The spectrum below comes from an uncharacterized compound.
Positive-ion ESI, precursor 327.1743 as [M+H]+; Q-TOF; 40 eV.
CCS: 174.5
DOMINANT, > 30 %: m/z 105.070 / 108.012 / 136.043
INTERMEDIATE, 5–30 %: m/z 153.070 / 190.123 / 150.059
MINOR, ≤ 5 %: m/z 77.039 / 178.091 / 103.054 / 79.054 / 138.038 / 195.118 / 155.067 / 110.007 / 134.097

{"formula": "C16H26N2O3S", "smiles": "CS(=O)(=O)N(CCCNC(=O)Cc1ccccc1C)C(C)C", "name": "2-(2-methylphenyl)-N-{3-[N-(propan-2-yl)methanesulfonamido]propyl}acetamide"}
